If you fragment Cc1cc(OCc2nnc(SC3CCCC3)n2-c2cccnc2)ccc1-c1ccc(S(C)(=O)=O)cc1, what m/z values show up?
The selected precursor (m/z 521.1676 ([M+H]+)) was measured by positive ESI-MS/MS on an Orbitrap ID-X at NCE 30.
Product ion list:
STRONG [> 30 %]: 191.038. MEDIUM [5–30 %]: 453.105 260.109 192.046 150.012 133.063. WEAK [≤ 5 %]: 263.074 259.101.
